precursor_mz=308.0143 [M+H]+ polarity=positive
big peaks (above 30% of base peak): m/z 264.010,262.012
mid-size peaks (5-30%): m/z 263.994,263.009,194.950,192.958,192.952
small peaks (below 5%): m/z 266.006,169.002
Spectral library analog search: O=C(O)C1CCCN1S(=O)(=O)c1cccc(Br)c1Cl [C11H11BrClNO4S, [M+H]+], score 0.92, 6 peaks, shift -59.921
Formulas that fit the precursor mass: C8H9ClF3NO6 (-0.1 ppm), C11H11ClFNO4S (-3.6 ppm), C10H9ClF2N3O2P (-6.1 ppm), C9H10NO9P (-7.5 ppm); 66 CHNOPSFCl formulas within 10 ppm
Chemical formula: C11H11ClFNO4S
Detected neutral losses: CH2O2 (formic acid (or H2O + CO)) to 262.012
Inferred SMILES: O=C(O)C1CCCN1S(=O)(=O)c1ccc(F)c(Cl)c1
Best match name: 1-(3-chloro-4-fluorobenzenesulfonyl)pyrrolidine-2-carboxylic acid
MS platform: Bruker timsTOF Pro 2
CE: 20 eV
CCS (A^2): 157.5
